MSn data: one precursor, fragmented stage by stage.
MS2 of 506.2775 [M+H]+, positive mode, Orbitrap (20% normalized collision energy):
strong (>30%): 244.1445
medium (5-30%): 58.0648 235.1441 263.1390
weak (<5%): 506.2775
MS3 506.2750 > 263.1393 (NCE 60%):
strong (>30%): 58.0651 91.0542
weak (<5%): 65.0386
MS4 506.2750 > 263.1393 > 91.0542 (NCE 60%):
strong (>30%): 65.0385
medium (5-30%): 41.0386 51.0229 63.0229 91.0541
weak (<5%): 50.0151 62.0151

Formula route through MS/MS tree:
C28H36N5O4+ -(C14H17N3O)-> C14H19N2O3+ -(C7H12N2O3)-> C7H7+
Question: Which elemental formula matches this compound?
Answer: C28H35N5O4
Question: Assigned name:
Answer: Capromorelin
Question: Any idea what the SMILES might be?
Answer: CN1N=C2CCN(C(=O)C(COCc3ccccc3)NC(=O)C(C)(C)N)CC2(Cc2ccccc2)C1=O
